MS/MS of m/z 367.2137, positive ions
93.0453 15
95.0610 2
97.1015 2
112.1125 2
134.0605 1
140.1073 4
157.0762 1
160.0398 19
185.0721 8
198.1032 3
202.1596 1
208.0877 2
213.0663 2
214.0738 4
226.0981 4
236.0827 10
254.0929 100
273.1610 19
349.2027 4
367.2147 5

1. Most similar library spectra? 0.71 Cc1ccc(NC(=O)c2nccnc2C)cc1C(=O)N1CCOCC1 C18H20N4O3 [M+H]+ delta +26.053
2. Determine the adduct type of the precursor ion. [M+H]+
3. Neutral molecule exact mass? 366.2056
4. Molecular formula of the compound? C21H26N4O2
5. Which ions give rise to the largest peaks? 273.1610 C16H21N2O2+, 254.0929 C14H12N3O2+, 160.0398 C9H6NO2+
6. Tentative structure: Cc1nccc(C(=O)Nc2cc(C(=O)N3CC(C)CC(C)C3)ccc2C)n1
7. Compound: N-[5-(3,5-dimethylpiperidine-1-carbonyl)-2-methylphenyl]-2-methylpyrimidine-4-carboxamide
8. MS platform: Bruker timsTOF Pro 2
9. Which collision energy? 40 eV
10. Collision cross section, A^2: 194.1
